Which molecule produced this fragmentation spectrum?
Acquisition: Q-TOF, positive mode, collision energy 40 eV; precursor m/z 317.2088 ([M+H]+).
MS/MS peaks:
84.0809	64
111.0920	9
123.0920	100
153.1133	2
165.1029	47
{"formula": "C16H24N6O", "smiles": "Cc1nn(C)c(C)c1CCC(=O)N1CCCC(n2cncn2)C1"}
